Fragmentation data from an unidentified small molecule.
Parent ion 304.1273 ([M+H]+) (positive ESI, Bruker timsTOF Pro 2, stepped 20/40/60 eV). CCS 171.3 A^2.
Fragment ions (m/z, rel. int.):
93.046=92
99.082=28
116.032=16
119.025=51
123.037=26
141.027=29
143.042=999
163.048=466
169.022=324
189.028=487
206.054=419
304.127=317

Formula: C13H16F3N3O2
Smiles: CC1(NC(=O)Nc2ccc(C(F)(F)F)nc2)CCOCC1
